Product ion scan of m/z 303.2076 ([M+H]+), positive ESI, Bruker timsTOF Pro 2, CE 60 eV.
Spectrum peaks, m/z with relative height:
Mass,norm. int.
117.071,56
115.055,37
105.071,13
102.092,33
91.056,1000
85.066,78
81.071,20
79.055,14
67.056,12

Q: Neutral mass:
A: 302.1994
Q: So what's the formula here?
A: C18H26N2O2
Q: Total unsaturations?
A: 7
Q: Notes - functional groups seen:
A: urea; benzene ring
Q: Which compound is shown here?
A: 3-(1-benzylcyclopentyl)-1-(oxan-4-yl)urea
Q: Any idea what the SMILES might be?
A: O=C(NC1CCOCC1)NC1(Cc2ccccc2)CCCC1
